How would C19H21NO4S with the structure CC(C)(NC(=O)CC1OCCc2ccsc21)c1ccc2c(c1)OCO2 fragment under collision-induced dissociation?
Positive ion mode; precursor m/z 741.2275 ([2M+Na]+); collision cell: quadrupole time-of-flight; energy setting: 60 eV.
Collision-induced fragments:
abundant	352.098 [C18H19NNaO3S+]	382.109 [C19H21NNaO4S+]
less abundant	190.030 [C8H9NNaOS+]	220.041 [C9H11NNaO2S+]
CCS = 245.9
